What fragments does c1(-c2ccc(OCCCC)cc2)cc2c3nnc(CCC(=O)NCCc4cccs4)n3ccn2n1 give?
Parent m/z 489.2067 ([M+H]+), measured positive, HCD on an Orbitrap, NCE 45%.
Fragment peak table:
Big peaks [over 30%]: 320.1500 [C18H18N5O+]; 362.1603 [C20H20N5O2+]. Mid-size peaks [5 to 30%]: 111.0257 [C6H7S+]. Small peaks [up to 5%]: 334.1657 [C19H20N5O+]; 379.1872 [C20H23N6O2+].
